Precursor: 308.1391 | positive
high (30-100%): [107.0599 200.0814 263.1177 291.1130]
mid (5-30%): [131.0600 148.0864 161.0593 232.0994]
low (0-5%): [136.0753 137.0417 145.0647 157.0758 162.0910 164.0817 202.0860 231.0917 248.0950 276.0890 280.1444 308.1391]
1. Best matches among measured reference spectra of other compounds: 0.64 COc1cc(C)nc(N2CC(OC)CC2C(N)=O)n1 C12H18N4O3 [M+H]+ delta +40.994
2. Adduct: [M+H]+
3. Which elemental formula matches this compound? C18H17N3O2
4. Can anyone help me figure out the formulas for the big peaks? 291.1130 C18H15N2O2+; 263.1177 C17H15N2O+; 200.0814 C11H10N3O+; 131.0600 C8H7N2+; 107.0599 C6H7N2+
5. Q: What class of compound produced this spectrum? Organoheterocyclic compounds > Benzodiazepines
6. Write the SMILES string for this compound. COc1ccc(C2Nc3ccccc3NC3=C2C(=O)NC3)cc1
7. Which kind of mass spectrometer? Orbitrap ID-X
8. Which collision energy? NCE 30
